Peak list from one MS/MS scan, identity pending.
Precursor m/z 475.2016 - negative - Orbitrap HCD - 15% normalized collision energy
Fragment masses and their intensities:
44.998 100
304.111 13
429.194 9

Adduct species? [M+HCOO]-. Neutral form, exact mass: 430.2039. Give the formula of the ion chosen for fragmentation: C23H31N4O5S-. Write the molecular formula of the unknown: C22H30N4O3S. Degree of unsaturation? 10. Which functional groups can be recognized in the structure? sulfonamide, urea, benzene ring. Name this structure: N-CYCLOHEXYL-4-(4-METHYL-1,1-DIOXIDO-5-PHENYL-3-ISOTHIAZOLYL)-1,4-DIAZEPANE-1-CARBOXAMIDE. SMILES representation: CC1=C(c2ccccc2)S(=O)(=O)N=C1N1CCCN(C(=O)NC2CCCCC2)CC1.
